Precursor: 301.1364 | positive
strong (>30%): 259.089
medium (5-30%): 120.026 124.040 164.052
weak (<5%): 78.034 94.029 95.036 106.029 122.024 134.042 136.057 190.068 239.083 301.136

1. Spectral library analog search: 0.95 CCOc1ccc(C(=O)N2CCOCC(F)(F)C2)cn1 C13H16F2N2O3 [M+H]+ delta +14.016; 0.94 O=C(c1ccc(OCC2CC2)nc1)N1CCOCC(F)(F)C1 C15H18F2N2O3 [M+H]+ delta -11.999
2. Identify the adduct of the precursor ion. [M+H]+
3. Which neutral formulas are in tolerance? C14H18F2N2O3 (+1.9 ppm), C14H21FN2O2S (-5.5 ppm), C12H15F3N6 (-6.3 ppm); 35 CHNOPSFCl formulas within 10 ppm
4. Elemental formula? C14H18F2N2O3
5. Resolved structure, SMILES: CC(C)Oc1ccc(C(=O)N2CCOCC(F)(F)C2)cn1
6. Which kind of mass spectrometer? Bruker timsTOF Pro 2
7. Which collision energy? stepped 20/40/60 eV
8. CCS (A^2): 169.4
